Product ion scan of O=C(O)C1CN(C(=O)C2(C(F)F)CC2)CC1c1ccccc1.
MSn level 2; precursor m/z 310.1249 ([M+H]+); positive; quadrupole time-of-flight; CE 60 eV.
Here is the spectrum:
65.0202 = 5, 71.0291 = 100, 77.0393 = 8, 80.0497 = 5, 91.0355 = 96, 91.0536 = 18, 99.0241 = 16, 103.0544 = 7, 115.0539 = 24, 116.0622 = 4, 117.0702 = 15, 119.0308 = 14, 127.0541 = 45, 128.0621 = 56, 129.0700 = 34, 144.0810 = 8
